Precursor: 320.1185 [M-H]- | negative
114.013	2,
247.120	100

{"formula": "C14H19N5O2S", "smiles": "Cc1nnc(NC(=O)C2CCOC2c2c(C)nn(C)c2C)s1", "instrument": "Bruker timsTOF Pro 2", "collision_energy": "40 eV", "ccs": "249.6"}
